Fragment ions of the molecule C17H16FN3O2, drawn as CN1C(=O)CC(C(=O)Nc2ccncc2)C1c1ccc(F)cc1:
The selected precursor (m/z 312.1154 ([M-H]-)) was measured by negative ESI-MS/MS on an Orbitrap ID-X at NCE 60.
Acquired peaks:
strong (>30%): 93.045 [C5H5N2-]
medium (5-30%): 145.040 [C8H5N2O-] 41.998 [CNO-] 174.043 [C9H6N2O2-] 135.061 [C9H8F-] 133.045 [C9H6F-] 147.056 [C8H7N2O-]
weak (<5%): 84.045 [C4H6NO-] 112.040 [C5H6NO2-] 183.012 184.015
